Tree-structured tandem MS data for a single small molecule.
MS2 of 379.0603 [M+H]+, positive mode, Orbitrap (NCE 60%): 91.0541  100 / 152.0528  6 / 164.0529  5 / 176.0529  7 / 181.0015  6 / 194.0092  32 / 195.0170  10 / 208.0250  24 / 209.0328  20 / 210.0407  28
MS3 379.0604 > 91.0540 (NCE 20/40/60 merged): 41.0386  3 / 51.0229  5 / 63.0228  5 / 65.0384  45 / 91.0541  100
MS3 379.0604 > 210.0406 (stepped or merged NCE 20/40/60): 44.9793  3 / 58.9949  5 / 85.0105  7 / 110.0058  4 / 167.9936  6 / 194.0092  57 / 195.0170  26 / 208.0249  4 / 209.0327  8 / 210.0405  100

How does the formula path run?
C17H19N2O2S3+ -(C10H12N2O2S3)-> C7H7+
C17H19N2O2S3+ -(C7H7NO2S)-> C10H12NS2+
Formula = C17H18N2O2S3
Smiles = N(Cc1ccccc1)S(=O)(=O)c1cc(-c2nc(C(C)C)cs2)cs1
Name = N-BENZYL-4-[4-(PROPAN-2-YL)-1,3-THIAZOL-2-YL]THIOPHENE-2-SULFONAMIDE
